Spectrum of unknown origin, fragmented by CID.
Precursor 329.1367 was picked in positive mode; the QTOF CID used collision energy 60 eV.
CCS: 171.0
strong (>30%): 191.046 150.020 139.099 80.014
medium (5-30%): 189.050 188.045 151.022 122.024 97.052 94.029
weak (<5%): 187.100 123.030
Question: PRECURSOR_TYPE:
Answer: [M+H]+
Question: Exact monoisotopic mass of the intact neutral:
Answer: 328.1284
Question: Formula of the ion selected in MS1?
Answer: C15H17N6O3+
Question: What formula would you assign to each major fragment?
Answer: 191.046 C9H7N2O3+; 139.099 C6H11N4+; 97.052 C3H5N4+
Question: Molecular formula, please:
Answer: C15H16N6O3
Question: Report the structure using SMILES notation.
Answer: N(C(=O)c1c(C)oc2ncn(C)c(=O)c12)c1nnc2n1CCCC2
